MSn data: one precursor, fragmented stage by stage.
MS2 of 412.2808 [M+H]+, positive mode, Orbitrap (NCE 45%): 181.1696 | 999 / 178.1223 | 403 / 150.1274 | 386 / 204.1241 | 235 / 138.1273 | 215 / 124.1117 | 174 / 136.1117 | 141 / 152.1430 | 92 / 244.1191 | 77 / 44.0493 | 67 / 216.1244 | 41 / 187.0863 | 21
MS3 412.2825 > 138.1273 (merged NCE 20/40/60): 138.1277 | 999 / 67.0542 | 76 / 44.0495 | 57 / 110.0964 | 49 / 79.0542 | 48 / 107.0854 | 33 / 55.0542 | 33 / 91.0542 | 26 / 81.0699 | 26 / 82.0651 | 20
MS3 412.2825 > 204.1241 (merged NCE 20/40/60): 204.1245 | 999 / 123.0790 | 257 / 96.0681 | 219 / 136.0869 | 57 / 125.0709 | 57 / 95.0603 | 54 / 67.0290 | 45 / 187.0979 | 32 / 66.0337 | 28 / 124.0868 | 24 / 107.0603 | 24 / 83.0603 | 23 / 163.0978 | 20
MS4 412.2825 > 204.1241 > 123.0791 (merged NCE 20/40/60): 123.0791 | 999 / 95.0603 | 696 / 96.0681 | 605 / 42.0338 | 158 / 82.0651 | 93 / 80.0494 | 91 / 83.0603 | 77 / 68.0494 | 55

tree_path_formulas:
C22H34N7O+ -(C13H18N6O)-> C9H16N+
C22H34N7O+ -(C12H20N2O)-> C10H14N5+
{"formula": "C22H33N7O", "smiles": "N1(CC(=O)Nc2cc(C)nn2-c2nc(C)cc(C)n2)CCCC2(CCN(C)CC2)C1"}
